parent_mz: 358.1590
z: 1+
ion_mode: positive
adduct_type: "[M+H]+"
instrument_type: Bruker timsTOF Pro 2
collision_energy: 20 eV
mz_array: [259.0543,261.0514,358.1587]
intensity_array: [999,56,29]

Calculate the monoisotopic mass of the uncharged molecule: 357.1511. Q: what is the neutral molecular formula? C19H23N3O2S. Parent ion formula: C19H24N3O2S+. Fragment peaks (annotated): 259.0543 C13H11N2O2S+. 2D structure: C=CCn1c(SCC(=O)N2CCCC(C)C2)nc2ccccc2c1=O.
